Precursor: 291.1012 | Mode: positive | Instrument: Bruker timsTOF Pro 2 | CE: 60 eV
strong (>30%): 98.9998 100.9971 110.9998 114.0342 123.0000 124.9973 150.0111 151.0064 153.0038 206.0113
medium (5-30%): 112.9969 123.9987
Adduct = [M+H]+
Formula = C14H15ClN4O
Smiles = c1cc(-n2ncc(C(=O)NC3(C)CCC3)n2)ccc1Cl
